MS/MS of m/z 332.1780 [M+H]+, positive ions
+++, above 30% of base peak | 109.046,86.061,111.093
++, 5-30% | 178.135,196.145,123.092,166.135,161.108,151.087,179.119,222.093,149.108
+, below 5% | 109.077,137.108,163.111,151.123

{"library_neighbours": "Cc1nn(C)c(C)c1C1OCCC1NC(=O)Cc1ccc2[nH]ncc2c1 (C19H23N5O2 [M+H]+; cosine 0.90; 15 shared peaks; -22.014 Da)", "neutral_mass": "331.1696", "candidate_formulas": "C15H23F2N3O3 (-0.1 ppm), C12H28Cl2FN5 (+0.4 ppm), C18H22FN3O2 (+3.4 ppm), C11H27F2N5S2 (+9.4 ppm); 36 CHNOPSFCl formulas within 10 ppm", "formula": "C18H22FN3O2", "precursor_ion": "C18H23FN3O2+", "fragments": "222.093 C12H13FNO2+; 151.123 C9H15N2+; 111.093 C6H11N2+; 109.046 C7H6F+; 86.061 C4H8NO+", "smiles": "Cc1nn(C)c(C)c1C1OCCC1NC(=O)Cc1ccccc1F", "instrument": "Bruker timsTOF Pro 2", "collision_energy": "40 eV", "ccs": "175.7"}
